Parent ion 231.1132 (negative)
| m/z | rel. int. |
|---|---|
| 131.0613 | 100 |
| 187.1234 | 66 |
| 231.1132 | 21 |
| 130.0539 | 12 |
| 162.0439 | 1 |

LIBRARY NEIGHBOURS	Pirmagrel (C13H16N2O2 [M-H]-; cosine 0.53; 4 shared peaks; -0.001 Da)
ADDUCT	[M-H]-
CANDIDATE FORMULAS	C8H17ClN6 (+0.7 ppm), C8H16F4N2O (+2.6 ppm), C13H16N2O2 (-3.0 ppm), C6H13FN8O (+3.6 ppm)
FORMULA	C13H16N2O2
FRAGMENTS	187.1234 C12H15N2-; 131.0613 C8H7N2-; 130.0539 C8H6N2-
SMILES	Cc1nc2ccccc2n1C(C(=O)O)C(C)C
NAME	3-methyl-2-(2-methyl-1H-1,3-benzodiazol-1-yl)butanoic acid
INSTRUMENT	Orbitrap ID-X
COLLISION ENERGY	NCE 15/20/60 merged
